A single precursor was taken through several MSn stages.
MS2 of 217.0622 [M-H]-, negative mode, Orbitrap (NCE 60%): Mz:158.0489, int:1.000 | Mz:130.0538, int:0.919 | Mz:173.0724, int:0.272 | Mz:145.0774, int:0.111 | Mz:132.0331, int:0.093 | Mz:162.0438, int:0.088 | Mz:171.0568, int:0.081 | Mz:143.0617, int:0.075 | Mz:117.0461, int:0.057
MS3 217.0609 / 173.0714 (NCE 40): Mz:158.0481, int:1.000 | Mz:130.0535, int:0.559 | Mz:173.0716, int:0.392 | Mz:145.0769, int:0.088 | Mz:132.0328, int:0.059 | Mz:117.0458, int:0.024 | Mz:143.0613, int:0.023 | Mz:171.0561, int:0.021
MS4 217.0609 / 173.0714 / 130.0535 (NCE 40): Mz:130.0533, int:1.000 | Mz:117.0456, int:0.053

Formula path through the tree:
C11H9N2O3-, minus CO2 gives C10H9N2O-, minus C2H3O gives C8H6N2-
{"formula": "C11H10N2O3", "smiles": "O=C(O)CCc1nc2ccccc2[nH]c1=O"}
